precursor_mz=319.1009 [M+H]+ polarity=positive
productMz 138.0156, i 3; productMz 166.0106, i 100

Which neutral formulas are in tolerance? C15H12F2N4O2 (+2.5 ppm), C9H22N2O6S2 (+5.3 ppm), C9H15ClN8O3 (-6.1 ppm); 66 CHNOPSFCl formulas within 10 ppm. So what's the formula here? C15H12F2N4O2. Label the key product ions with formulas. 166.0106 C8H2F2NO+. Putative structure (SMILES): c1(C)noc(C2CCN(C(=O)c3c(F)cc(C#N)cc3F)C2)n1. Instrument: Bruker timsTOF Pro 2. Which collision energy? 40 eV. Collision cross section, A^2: 169.1.
